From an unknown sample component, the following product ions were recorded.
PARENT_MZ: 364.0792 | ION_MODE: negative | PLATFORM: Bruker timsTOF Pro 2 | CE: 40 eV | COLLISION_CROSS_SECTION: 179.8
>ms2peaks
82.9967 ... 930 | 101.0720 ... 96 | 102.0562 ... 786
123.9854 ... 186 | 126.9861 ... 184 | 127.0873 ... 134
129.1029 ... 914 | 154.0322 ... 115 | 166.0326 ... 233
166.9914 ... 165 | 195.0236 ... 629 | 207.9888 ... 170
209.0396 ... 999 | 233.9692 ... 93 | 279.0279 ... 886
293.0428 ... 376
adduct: [M-H]-
formula: C16H19N3O3S2
smiles: s1ccc(C(=O)N(CC)CC(=O)NCC)c1NC(=O)c1cccs1
